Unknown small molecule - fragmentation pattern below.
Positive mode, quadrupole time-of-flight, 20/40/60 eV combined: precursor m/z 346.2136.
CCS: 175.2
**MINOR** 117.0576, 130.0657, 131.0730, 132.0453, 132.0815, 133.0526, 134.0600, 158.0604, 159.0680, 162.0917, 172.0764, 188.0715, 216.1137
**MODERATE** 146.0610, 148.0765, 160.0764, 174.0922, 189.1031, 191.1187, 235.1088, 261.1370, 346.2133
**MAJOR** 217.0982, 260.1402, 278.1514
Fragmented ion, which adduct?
[M+H]+
Molecular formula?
C19H27N3O3
Present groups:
urea, pyridine, piperidine
Compound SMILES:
O=C(NCCOC1CCCC1)N1CC2CC(C1)c1cccc(=O)n1C2
Which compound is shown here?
(1R,9R)-N-[2-(cyclopentyloxy)ethyl]-6-oxo-7,11-diazatricyclo[7.3.1.0,2,7]trideca-2,4-diene-11-carboxamide
